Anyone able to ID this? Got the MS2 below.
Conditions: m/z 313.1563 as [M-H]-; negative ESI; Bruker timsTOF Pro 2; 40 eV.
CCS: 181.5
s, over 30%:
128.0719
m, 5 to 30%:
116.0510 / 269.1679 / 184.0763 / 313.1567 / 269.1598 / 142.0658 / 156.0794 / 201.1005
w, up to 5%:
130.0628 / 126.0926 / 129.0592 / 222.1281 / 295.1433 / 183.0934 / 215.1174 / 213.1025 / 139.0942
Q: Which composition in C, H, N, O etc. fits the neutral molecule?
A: C18H22N2O3
Q: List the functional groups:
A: carboxylic acid, amide, benzene ring, indole, piperidine
Q: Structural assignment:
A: O=C(O)C1CCN(C(=O)CCCc2c[nH]c3ccccc23)CC1
